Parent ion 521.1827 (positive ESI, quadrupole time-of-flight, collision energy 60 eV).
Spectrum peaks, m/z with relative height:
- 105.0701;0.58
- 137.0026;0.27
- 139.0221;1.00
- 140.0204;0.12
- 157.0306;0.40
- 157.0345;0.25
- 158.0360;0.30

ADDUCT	[2M+H]+
FORMULA	C15H16O2S
GROUPS	sulfone, benzene ring
SMILES	Cc1ccccc1S(=O)(=O)C(C)c1ccccc1
